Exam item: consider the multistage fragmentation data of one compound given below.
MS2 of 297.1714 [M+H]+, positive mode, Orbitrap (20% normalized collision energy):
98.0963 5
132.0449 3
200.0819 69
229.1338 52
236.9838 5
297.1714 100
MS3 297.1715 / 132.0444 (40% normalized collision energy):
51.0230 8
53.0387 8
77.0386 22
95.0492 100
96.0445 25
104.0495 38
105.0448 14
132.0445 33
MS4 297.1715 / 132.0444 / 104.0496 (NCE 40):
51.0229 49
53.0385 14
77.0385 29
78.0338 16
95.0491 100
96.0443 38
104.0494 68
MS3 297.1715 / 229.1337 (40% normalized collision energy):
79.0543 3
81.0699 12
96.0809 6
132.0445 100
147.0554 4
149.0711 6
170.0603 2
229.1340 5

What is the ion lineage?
C17H21N4O+, minus C9H15N3 gives C8H6NO+, minus CO gives C7H6N+
C17H21N4O+, minus C3H4N2 gives C14H17N2O+
Molecular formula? C17H20N4O
Proposed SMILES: O=C(Nc1cccc(Cn2ccnc2)c1)N1C2CCC1CC2
